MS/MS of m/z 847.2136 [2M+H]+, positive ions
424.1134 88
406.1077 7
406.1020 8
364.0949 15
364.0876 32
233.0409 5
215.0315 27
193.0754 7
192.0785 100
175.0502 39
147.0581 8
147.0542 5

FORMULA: C19H16F3N3O5
FRAGMENTS: 215.0315 C10H6F3O2+, 175.0502 C9H7N2O2+
RDBE: 12
SMILES: O=C(O)CC(NC(=O)Cn1c(=O)[nH]c2ccccc21)c1ccc(OC(F)(F)F)cc1
INSTRUMENT: Bruker timsTOF Pro 2
COLLISION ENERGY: 40 eV
CCS: 277.6
